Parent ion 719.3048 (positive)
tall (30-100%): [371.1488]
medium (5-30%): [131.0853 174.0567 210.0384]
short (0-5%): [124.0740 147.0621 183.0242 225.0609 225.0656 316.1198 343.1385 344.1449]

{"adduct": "[2M+Na]+", "formula": "C20H20N4O2", "fragments": "371.1488 C20H20N4NaO2+; 131.0853 C10H11+", "smiles": "COc1cccc(-n2cc(C(=O)N3CCC3Cc3ccccc3)nn2)c1", "instrument": "Bruker timsTOF Pro 2", "collision_energy": "60 eV", "ccs": "275.6"}
